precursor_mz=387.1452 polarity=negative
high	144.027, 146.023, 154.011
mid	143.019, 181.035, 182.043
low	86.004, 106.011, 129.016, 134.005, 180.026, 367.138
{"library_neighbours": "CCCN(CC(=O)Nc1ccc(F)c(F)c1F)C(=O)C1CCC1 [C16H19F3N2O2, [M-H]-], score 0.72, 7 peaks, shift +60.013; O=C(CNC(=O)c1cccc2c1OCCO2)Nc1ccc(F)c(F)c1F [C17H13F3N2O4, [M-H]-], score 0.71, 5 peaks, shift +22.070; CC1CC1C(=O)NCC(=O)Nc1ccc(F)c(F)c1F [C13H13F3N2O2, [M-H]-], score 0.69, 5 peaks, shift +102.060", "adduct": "[M-H]-", "formula": "C20H19F3N4O", "fragments": "182.043 C9H6F2NO-, 154.011 C7H2F2NO-, 146.023 C6H3F3N-", "rdbe": "12", "name": "2-[(3,5-dimethyl-1-phenyl-1H-pyrazol-4-yl)amino]-N-(2,3,4-trifluorophenyl)propanamide", "smiles": "c1(NC(C)C(=O)Nc2ccc(F)c(F)c2F)c(C)nn(-c2ccccc2)c1C", "instrument": "Bruker timsTOF Pro 2", "collision_energy": "40 eV", "ccs": "194.4"}
